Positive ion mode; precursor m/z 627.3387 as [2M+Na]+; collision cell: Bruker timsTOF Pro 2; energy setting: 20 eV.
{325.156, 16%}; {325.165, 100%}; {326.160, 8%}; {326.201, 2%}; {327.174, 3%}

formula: C16H22N4O2
precursor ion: C32H44N8NaO4+
rdbe: 8
